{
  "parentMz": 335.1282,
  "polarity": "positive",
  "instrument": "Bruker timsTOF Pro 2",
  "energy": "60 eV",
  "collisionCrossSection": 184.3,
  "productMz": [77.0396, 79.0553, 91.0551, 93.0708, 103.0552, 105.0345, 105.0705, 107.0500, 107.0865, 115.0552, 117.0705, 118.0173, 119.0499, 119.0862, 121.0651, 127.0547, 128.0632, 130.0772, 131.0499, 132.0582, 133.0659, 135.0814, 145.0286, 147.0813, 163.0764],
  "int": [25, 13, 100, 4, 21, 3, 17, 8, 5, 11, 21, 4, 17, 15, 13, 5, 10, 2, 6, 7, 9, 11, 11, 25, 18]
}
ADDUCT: [M+H]+
FORMULA: C16H19ClN4O2
GROUPS: benzene ring; pyrimidine; aryl chloride
SMILES: N(Cc1cc2c(cc1OCC)CC(C)O2)c1ncnc(N)c1Cl
NAME: 5-chloro-N4-[(5-ethoxy-2-methyl-2,3-dihydro-1-benzofuran-6-yl)methyl]pyrimidine-4,6-diamine
